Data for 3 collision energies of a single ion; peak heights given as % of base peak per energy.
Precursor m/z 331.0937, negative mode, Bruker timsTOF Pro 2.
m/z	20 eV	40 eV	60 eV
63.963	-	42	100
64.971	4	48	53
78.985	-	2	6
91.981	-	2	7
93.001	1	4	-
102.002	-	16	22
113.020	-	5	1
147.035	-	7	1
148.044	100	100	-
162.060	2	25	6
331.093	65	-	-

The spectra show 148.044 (C5H10NO2S-) as the strongest signal at low energy, with 63.963 (O2S-) taking its place at high energy.
1. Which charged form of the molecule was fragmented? [M-H]-
2. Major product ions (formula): 162.060 C6H12NO2S-; 148.044 C5H10NO2S-; 102.002 C3H4NOS-; 64.971 HO2S-; 63.963 O2S-
3. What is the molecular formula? C14H18F2N2O3S
4. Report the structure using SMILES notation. C(NS(=O)(=O)CCNC(=O)c1cc(F)cc(F)c1)C1CCC1
